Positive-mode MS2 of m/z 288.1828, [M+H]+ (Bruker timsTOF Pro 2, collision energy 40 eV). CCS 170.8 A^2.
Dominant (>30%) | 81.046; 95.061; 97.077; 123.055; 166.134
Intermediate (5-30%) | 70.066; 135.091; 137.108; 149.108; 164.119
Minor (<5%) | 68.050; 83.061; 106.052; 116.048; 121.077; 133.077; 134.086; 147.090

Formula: C15H21N5O
Smiles: Cc1cc(C2CCCN(C(=O)CCc3c[nH]cn3)C2)[nH]n1
Name: 3-(1H-imidazol-4-yl)-1-[3-(3-methyl-1H-pyrazol-5-yl)piperidin-1-yl]propan-1-one
